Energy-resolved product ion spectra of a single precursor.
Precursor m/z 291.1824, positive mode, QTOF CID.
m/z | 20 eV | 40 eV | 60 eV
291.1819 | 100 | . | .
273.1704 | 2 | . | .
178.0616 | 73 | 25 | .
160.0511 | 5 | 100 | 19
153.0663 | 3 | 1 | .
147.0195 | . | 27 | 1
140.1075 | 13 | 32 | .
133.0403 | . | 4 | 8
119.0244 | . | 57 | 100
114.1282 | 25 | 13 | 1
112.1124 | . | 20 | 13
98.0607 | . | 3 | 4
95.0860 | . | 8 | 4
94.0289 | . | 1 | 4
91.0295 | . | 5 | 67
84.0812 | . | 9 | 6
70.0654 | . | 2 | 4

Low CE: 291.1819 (C15H23N4O2+) most intense. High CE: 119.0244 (C6H3N2O+) most intense.
1. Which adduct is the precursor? [M+H]+
2. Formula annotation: C15H22N4O2
3. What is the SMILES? CNC(=O)c1cccc(NC(=O)N2CCCCCCC2)n1
4. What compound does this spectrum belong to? N-[6-(methylcarbamoyl)pyridin-2-yl]azocane-1-carboxamide
